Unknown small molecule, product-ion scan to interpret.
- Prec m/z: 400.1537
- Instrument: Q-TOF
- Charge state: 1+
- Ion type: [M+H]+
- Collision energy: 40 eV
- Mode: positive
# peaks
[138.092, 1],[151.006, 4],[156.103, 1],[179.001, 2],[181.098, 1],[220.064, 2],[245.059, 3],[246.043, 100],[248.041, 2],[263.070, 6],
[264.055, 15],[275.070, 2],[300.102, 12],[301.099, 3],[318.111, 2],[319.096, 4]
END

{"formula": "C20H22ClN5O2", "groups": "amide, benzene ring, aryl chloride", "smiles": "O=C(NC1CN(C(=O)c2nc(C3CC3)n(-c3ccccc3Cl)n2)C1)C1CCC1"}
